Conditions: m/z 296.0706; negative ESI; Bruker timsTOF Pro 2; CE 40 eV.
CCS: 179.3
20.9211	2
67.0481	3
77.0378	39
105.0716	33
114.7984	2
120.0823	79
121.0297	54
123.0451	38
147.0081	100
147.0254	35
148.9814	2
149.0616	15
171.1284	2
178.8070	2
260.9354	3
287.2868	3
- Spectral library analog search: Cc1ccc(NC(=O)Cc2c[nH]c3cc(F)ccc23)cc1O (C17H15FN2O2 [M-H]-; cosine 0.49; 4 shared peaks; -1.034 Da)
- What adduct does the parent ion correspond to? [M-H]-
- Monoisotopic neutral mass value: 297.0768
- State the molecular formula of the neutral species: C14H16ClNO4
- Main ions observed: 147.0081 C8H3O3-, 123.0451 C7H7O2-, 121.0297 C7H5O2-
- Which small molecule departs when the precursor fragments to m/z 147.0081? C6H12ClNO
- Hydrogen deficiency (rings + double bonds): 7
- Which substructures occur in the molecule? carboxylic acid; amide; benzene ring; aryl chloride
- Which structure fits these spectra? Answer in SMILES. CC(OCC1CC1)C(=O)Nc1ccc(Cl)c(C(=O)O)c1
- What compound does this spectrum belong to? 2-chloro-5-[2-(cyclopropylmethoxy)propanamido]benzoic acid
